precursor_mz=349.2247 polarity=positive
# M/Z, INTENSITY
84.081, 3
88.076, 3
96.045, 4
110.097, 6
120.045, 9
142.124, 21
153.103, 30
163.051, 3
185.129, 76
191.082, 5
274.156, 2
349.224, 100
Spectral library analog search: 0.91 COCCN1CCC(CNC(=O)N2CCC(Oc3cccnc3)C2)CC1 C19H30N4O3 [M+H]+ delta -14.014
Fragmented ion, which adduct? [M+H]+
Empirical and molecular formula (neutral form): C18H28N4O3
Main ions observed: 185.129 C9H17N2O2+; 153.103 C8H13N2O+; 142.124 C8H16NO+
Telltale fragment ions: 84.081 = tetrahydropyridinium (piperidine type)
Substructure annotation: methoxy, tertiary amine, urea, pyridine, piperidine, pyrrolidine
Predicted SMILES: COCCN1CCC(NC(=O)N2CCC(Oc3cccnc3)C2)CC1
Can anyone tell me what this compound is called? N-[1-(2-methoxyethyl)piperidin-4-yl]-3-(pyridin-3-yloxy)pyrrolidine-1-carboxamide
Instrument: Bruker timsTOF Pro 2
Which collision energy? stepped 20/40/60 eV
Collision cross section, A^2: 182.7
